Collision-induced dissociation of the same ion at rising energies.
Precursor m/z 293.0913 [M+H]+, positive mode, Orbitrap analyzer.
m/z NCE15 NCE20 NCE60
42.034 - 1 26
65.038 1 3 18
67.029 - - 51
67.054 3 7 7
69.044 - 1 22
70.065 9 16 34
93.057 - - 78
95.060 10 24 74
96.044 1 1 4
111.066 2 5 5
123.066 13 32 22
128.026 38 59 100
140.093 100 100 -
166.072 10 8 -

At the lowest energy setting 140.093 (C5H10N5+) is the base peak; at the highest, 128.026 (C6H7ClN+) is.
Q: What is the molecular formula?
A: C12H13ClN6O
Q: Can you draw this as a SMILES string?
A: n1n[nH]nc1C1(NC(=O)Nc2cccc(Cl)c2)CCC1
